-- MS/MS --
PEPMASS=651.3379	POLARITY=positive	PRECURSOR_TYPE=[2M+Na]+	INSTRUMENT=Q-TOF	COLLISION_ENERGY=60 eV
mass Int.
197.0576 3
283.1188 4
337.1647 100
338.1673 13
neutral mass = 314.1743
formula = C17H22N4O2
smiles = CC(C)c1nc(NC(=O)c2ccccc2OC2CCC2)n(C)n1
